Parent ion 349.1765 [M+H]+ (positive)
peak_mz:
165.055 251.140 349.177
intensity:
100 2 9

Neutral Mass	348.1685
Formula	C18H24N2O5
Fragments	165.055 C9H9O3+
Smiles	COc1cccc(C(=O)N2CCN(C(=O)C3CCOC3)CC2)c1OC
Name	1-(2,3-dimethoxybenzoyl)-4-(oxolane-3-carbonyl)piperazine
Instrument	Bruker timsTOF Pro 2
Collision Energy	20 eV
Ccs	183.7
